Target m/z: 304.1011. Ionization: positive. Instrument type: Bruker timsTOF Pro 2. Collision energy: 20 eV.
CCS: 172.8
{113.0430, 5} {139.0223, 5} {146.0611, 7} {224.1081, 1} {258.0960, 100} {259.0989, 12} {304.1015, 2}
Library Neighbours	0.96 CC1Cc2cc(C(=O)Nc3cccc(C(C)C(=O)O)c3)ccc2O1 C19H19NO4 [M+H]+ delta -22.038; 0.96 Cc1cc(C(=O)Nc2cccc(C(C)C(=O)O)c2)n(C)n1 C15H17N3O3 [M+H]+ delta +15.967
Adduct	[M+H]+
Formula	C16H17NO3S
Fragments	258.0960 C15H16NOS+; 146.0611 C9H8NO+; 139.0223 C7H7OS+; 113.0430 C6H9S+
Neutral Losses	CH2O2 (formic acid (or H2O + CO)) to 258.0960
Smiles	Cc1cc(C(=O)Nc2cccc(C(C)C(=O)O)c2)sc1C
Name	2-[3-(4,5-dimethylthiophene-2-amido)phenyl]propanoic acid
